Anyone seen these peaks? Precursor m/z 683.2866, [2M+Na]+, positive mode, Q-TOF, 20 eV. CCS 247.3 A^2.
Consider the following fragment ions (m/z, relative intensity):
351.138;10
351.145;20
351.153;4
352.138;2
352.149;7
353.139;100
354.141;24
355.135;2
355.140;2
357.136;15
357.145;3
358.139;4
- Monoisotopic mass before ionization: 330.1481
- Elemental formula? C20H18N4O
